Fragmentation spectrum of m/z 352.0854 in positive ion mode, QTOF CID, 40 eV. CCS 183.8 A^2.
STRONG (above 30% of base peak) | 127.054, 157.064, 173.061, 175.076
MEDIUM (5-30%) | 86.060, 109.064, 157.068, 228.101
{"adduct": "[M+H]+", "neutral_mass": "351.0777", "precursor_ion": "C16H18NO6S+", "fragments": "157.064 C11H9O+; 127.054 C10H7+; 86.060 C4H8NO+", "formula": "C16H17NO6S", "rdbe": "9", "groups": "carboxylic acid, methoxy, sulfonamide, benzene ring, morpholine", "smiles": "COc1ccc(S(=O)(=O)N2CCOCC2C(=O)O)c2ccccc12"}
